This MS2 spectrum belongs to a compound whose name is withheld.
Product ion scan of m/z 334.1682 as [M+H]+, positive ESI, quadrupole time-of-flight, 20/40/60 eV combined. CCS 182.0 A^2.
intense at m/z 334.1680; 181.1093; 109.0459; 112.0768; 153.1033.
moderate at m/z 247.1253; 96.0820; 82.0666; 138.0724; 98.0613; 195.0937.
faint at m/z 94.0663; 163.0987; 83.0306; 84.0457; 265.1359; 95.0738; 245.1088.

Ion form [M+H]+; neutral M computed as 334.1682 - 1.0073 = 333.1609.
Of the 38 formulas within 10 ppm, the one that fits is C16H20FN5O2 (+2.5 ppm, RDBE 9).
Peak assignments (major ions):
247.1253 C14H16FN2O+, loss of C2H5N3O
112.0768 C6H10NO+, loss of C10H11FN4O
109.0459 C7H6F+, loss of C9H15N5O2; fluorobenzyl
96.0820 C6H10N+, loss of C10H11FN4O2
82.0666 C5H8N+, loss of C11H13FN4O2
These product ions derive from O=C(CN1CCC(O)(Cn2ccnn2)C1)NCc1ccccc1F, molecular formula C16H20FN5O2.
